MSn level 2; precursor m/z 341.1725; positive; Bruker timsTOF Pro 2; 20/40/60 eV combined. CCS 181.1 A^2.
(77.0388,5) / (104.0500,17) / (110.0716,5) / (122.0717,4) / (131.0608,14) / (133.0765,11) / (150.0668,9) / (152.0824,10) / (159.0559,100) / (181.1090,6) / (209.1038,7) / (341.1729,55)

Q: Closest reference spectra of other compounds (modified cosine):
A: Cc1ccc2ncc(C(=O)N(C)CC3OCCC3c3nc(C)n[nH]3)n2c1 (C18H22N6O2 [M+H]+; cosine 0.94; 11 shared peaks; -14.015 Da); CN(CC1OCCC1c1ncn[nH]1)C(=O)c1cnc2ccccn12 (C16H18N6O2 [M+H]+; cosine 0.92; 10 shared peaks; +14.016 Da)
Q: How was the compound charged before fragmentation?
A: [M+H]+
Q: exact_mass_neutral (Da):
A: 340.1648
Q: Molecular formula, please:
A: C17H20N6O2
Q: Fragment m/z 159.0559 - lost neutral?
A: C8H14N4O
Q: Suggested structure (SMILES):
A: n1cn[nH]c1C1CCOC1CN(C)C(=O)c1cnc2ccc(C)cn12
